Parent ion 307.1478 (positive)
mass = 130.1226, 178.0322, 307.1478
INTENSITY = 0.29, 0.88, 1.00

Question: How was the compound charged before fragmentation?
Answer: [M+H]+
Question: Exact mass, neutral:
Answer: 306.1402
Question: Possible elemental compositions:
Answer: C10H21F3N2O5 (+0.9 ppm), C16H22N2O2S (+1.1 ppm), C13H20F6O (-4.3 ppm), C13H20F2N2O4 (+4.6 ppm); 16 CHNOPSFCl formulas within 5 ppm
Question: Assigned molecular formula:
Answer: C16H22N2O2S
Question: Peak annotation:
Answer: 178.0322 C9H8NOS+; 130.1226 C7H16NO+
Question: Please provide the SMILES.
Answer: Cc1oc(-c2cccs2)nc1CN1CCCC(CCO)C1
Question: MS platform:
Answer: Orbitrap ID-X
Question: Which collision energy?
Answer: 20% (normalized)
